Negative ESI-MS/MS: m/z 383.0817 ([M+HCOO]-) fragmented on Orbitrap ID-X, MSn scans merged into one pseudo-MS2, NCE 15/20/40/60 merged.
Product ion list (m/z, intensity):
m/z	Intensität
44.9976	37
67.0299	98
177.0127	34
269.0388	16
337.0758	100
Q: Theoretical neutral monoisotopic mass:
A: 338.0837
Q: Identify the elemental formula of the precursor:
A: C18H15N4O4S-
Q: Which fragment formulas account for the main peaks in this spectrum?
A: 337.0758 C17H13N4O2S-, 177.0127 C8H5N2OS-, 67.0299 C3H3N2-
Q: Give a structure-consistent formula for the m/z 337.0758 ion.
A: C17H13N4O2S-
Q: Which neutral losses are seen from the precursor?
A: CH2O2 (formic acid from the adduct) to 337.0758
Q: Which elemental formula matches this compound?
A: C17H14N4O2S
Q: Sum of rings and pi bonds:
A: 13
Q: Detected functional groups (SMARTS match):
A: amide, benzene ring, furan, pyrazole, thiazole
Q: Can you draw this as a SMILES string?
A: O=C(NCC(c1ccco1)n1cccn1)c1ccc2ncsc2c1
